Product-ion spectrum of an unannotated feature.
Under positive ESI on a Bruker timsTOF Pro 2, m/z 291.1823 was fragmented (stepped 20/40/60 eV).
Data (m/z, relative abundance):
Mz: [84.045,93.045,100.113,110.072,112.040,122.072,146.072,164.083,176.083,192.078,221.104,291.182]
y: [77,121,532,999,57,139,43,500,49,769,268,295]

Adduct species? [M+H]+. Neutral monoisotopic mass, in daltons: 290.1743. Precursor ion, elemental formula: C15H23N4O2+. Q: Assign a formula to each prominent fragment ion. 221.104 C10H13N4O2+, 192.078 C9H10N3O2+, 164.083 C8H10N3O+, 122.072 C6H8N3+, 110.072 C5H8N3+, 100.113 C6H14N+, 93.045 C5H5N2+, 84.045 C4H6NO+. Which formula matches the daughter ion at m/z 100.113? C6H14N+. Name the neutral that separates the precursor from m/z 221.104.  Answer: C5H10. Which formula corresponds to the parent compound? C15H22N4O2. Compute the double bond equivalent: 7. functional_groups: amide; lactam; pyrimidine. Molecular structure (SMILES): C(C)C(CC)N1CC(C(=O)Nc2nccc(C)n2)CC1=O.
